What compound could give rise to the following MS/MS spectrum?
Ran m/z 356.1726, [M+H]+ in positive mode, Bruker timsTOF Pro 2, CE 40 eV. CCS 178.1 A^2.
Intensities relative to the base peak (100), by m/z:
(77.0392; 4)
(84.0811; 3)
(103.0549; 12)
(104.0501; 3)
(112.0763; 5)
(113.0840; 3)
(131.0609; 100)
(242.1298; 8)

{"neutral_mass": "355.1644", "diagnostic_ions": "77.0392 = phenyl", "formula": "C18H21N5O3", "rdbe": "11", "groups": "amide; benzene ring; pyrazole", "smiles": "CN(C(=O)Cn1ncc2ccccc21)C1COCC1Oc1cnn(C)c1"}
